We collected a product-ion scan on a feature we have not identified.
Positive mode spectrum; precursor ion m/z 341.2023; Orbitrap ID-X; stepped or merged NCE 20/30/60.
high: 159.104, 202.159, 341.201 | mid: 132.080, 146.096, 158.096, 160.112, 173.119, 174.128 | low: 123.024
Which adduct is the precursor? [M+H]+. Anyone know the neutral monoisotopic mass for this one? 340.1951. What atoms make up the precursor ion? C21H26FN2O+. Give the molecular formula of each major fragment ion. 202.159 C14H20N+, 174.128 C12H16N+, 173.119 C12H15N+, 160.112 C11H14N+, 159.104 C11H13N+, 158.096 C11H12N+, 146.096 C10H12N+, 132.080 C9H10N+. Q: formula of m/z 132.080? C9H10N+. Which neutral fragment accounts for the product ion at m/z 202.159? C7H6FNO. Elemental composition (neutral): C21H25FN2O. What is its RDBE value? 10. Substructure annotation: amide; aniline nitrogen; benzene ring; aryl fluoride. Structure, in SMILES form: CCCN1CCCc2cc(CCNC(=O)c3ccccc3F)ccc21.
